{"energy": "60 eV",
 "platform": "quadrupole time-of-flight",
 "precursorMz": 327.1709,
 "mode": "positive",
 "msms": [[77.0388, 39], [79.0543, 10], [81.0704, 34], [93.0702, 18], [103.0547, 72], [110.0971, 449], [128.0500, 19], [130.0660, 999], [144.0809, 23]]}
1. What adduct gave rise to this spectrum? [M+H]+
2. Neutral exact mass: 326.1630
3. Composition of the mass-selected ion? C19H23N2O3+
4. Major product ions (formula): 130.0660 C9H8N+, 110.0971 C7H12N+, 103.0547 C8H7+, 81.0704 C6H9+, 77.0388 C6H5+
5. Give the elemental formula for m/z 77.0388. C6H5+
6. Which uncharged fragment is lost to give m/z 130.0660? C10H15NO3
7. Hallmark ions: 77.0388 = phenyl
8. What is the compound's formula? C19H22N2O3
9. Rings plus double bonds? 10
10. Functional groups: carboxylic acid, amide, benzene ring, indole, pyrrolidine
11. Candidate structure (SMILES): O=C(O)C1C2CCCC2CN1C(=O)CCc1ccc2[nH]ccc2c1
